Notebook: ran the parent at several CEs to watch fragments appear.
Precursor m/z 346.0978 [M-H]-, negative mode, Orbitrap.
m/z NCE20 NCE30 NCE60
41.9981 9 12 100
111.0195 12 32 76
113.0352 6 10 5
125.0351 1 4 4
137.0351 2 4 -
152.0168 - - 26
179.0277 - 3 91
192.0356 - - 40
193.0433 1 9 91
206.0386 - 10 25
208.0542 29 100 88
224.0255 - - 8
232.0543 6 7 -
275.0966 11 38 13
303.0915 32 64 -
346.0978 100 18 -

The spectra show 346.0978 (C15H16N5O3S-) as the strongest signal at low energy, with 41.9981 (CNO-) taking its place at high energy.
Which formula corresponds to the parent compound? C15H17N5O3S
Identify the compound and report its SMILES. C1CN2C(=O)NC(=O)C2CN1Cc1nc2sc(C)c(C)c2c(=O)[nH]1
